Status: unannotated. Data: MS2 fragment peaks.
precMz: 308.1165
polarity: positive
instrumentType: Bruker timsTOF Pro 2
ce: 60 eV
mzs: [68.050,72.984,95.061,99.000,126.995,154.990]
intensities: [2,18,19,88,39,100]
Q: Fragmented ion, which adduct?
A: [M+H]+
Q: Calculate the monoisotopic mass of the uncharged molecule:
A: 307.1088
Q: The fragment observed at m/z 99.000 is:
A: C5H4Cl+
Q: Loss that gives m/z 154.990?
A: C8H15N3
Q: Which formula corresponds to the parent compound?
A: C15H18ClN3O2
Q: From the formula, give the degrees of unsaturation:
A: 8
Q: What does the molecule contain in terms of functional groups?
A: amide; benzene ring; pyrazole; aryl chloride
Q: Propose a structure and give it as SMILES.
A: CC(C)Oc1ccc(C(=O)NC(C)c2cc[nH]n2)c(Cl)c1
Q: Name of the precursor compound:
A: 2-chloro-4-(propan-2-yloxy)-N-[1-(1H-pyrazol-3-yl)ethyl]benzamide
